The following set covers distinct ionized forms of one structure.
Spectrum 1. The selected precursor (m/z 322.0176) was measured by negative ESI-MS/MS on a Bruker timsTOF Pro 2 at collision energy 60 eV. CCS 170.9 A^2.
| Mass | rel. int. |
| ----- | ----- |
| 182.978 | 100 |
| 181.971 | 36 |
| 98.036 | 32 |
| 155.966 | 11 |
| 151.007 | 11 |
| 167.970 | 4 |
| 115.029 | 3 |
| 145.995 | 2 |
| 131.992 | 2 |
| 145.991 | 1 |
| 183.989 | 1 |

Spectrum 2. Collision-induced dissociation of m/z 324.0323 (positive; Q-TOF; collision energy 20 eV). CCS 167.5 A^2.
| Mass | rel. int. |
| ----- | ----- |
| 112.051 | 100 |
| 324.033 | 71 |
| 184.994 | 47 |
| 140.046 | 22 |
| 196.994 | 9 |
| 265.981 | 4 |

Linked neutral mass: 323.0249 from 322.0176 as [M-H]-, 323.0250 from 324.0323 as [M+H]+
{"formula": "C12H10ClN5O2S", "fragments": "from the [M-H]- precursor, 182.978 C7H4ClN2S-, 181.971 C7H3ClN2S-, 167.970 C7H3ClNS-, 98.036 C3H4N3O-", "smiles": "Cn1cnn(CC(=O)Nc2nc3c(Cl)cccc3s2)c1=O"}
